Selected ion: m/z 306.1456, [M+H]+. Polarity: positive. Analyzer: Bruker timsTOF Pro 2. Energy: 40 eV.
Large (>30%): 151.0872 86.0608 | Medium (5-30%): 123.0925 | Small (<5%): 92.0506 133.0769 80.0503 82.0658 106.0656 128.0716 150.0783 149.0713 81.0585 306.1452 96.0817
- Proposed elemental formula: C15H19N3O4
- What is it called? 1-(2-{7-methyl-1H,2H,3H-pyrido[2,3-b][1,4]oxazine-1-carbonyl}morpholin-4-yl)ethan-1-one
- Annotation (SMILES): CC(=O)N1CCOC(C(=O)N2CCOc3ncc(C)cc32)C1
